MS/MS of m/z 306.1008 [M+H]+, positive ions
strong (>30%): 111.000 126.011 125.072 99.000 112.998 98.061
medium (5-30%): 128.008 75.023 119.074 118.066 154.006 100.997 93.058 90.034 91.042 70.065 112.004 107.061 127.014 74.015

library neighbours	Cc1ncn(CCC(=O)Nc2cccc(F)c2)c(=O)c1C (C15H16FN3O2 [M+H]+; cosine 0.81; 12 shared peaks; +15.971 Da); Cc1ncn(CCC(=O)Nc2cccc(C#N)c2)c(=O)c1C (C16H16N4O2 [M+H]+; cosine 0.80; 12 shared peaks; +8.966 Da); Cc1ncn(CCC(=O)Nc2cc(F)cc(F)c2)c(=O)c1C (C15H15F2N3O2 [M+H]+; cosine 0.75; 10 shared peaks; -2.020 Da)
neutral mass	305.0931
candidate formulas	C15H16ClN3O2 (+1.4 ppm), C13H12FN5O3 (+3.6 ppm), C8H18F2N3O5P (-5.5 ppm), C13H15ClF3N3 (+9.4 ppm); 50 CHNOPSFCl formulas within 10 ppm
formula	C15H16ClN3O2
fragments	126.011 C6H5ClN+; 125.072 C6H9N2O+; 119.074 C8H9N+; 111.000 C6H4Cl+; 75.023 C6H3+
smiles	Cc1ncn(CCC(=O)Nc2cccc(Cl)c2)c(=O)c1C
instrument	Bruker timsTOF Pro 2
collision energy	60 eV
ccs	175.7
